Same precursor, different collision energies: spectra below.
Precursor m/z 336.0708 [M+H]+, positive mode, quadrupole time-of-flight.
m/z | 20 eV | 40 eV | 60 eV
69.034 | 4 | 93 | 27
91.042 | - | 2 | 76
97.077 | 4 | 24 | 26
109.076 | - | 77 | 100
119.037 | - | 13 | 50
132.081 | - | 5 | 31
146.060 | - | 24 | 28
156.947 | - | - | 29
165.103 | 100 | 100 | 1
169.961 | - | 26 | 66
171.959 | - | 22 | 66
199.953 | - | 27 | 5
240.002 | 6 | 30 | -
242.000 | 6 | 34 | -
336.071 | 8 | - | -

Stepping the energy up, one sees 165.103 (C9H13N2O+) lose its lead to 109.076 (C6H9N2+).
- So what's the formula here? C15H18BrN3O
- 2D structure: Cc1cc(C)n(CC(C)C(=O)Nc2ccccc2Br)n1
- What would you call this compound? N-(2-bromophenyl)-3-(3,5-dimethyl-1H-pyrazol-1-yl)-2-methylpropanamide
